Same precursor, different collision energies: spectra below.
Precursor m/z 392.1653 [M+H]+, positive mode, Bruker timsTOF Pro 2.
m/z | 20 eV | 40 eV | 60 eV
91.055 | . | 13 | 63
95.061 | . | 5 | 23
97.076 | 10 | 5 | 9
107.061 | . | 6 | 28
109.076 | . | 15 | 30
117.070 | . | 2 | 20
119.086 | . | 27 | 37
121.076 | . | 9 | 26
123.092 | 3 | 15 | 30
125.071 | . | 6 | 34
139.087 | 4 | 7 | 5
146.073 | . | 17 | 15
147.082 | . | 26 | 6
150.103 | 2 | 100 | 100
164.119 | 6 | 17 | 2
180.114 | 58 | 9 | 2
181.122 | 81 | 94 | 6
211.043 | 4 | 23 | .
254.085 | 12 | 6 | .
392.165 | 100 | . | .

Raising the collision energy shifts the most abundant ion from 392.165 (C19H26N3O4S+) to 150.103 (C8H12N3+).
FRAGMENTS	254.085 C12H16NO3S+, 211.043 C10H11O3S+, 180.114 C9H14N3O+, 164.119 C9H14N3+, 150.103 C8H12N3+, 147.082 C10H11O+, 125.071 C6H9N2O+, 123.092 C7H11N2+
FORMULA	C19H25N3O4S
SMILES	CCn1cc(C2CN(S(=O)(=O)c3cccc4c3OC(C)(C)C4)CCO2)cn1
NAME	4-[(2,2-dimethyl-2,3-dihydro-1-benzofuran-7-yl)sulfonyl]-2-(1-ethyl-1H-pyrazol-4-yl)morpholine
